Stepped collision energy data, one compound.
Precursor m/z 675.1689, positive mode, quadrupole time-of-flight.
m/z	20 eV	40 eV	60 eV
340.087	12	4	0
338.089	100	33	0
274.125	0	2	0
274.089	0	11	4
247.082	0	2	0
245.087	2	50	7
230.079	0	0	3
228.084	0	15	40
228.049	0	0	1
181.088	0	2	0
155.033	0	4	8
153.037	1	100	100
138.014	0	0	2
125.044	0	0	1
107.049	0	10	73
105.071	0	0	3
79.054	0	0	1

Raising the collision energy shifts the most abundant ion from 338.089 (C16H20NO3S2+) to 153.037 (C8H9OS+).
ADDUCT	[2M+H]+
FRAGMENTS	338.089 C16H20NO3S2+, 274.089 C15H16NO2S+, 228.084 C14H14NS+, 153.037 C8H9OS+
FORMULA	C16H19NO3S2
SMILES	CCS(=O)(=O)c1ccccc1NCc1ccc(S(C)=O)cc1
